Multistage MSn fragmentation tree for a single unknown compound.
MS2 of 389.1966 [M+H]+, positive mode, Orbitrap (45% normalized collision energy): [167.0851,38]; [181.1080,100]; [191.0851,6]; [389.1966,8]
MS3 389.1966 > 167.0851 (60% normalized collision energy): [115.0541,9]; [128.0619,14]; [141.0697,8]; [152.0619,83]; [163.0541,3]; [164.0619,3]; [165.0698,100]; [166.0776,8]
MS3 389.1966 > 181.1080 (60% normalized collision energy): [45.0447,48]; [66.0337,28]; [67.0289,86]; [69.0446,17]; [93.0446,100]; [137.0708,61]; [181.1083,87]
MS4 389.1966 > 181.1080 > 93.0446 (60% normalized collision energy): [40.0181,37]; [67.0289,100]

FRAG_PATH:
C23H25N4O2+ -(C10H14N4O2)-> C13H11+
C23H25N4O2+ -(C15H12O)-> C8H13N4O+
formula: C23H24N4O2
smiles: O=C(CC(c1ccccc1)c1ccccc1)Nc1cc(N2CCOCC2)ncn1
